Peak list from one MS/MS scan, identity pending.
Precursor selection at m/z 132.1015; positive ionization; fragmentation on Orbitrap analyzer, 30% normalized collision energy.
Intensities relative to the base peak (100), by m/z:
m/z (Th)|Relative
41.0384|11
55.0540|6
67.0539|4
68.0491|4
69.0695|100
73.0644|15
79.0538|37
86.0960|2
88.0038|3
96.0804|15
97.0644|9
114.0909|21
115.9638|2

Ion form [M+H]+; neutral M computed as 132.1015 - 1.0073 = 131.0942.
Only C6H13NO2 fits within 5 ppm (-3.1 ppm, RDBE 1).
Candidate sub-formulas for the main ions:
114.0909 C6H12NO+, loss of water (H2O)
97.0644 C6H9O+, loss of H5NO
96.0804 C6H10N+, loss of two waters (H4O2)
79.0538 C6H7+, loss of H7NO2
73.0644 C4H9O+, loss of C2H5NO
69.0695 C5H9+, loss of CH5NO2
67.0539 C5H7+, loss of CH7NO2
55.0540 C4H7+, loss of C2H7NO2
41.0384 C3H5+, loss of C3H9NO2
What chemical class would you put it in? Fatty Acyls / Fatty acids and conjugates
Taken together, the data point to 6-aminohexanoic acid (C6H13NO2; NCCCCCC(=O)O).
